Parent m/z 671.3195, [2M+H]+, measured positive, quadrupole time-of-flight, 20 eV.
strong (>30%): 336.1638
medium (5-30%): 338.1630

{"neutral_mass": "335.1555", "formula": "C18H25NO3S", "rdbe": "7"}
